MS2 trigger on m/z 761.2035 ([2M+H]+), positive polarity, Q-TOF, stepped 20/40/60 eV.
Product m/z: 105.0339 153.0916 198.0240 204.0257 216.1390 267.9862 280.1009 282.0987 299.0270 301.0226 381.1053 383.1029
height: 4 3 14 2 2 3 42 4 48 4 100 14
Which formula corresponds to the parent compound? C16H20N4O3S2
Do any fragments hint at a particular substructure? 105.0339 = benzoyl
What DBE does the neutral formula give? 9
Which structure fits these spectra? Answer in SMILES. CN(C1CCCCC1)S(=O)(=O)c1ccc(C(=O)Nc2nncs2)cc1
What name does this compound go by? 4-[cyclohexyl(methyl)sulfamoyl]-N-(1,3,4-thiadiazol-2-yl)benzamide
